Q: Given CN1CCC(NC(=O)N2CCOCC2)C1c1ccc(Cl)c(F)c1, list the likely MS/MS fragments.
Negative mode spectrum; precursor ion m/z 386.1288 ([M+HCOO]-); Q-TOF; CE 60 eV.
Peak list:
[
Masse 128.9913, Int. 999
Masse 108.9838, Int. 171
Masse 184.0169, Int. 60
Masse 155.0845, Int. 39
]
Collision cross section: 189.5
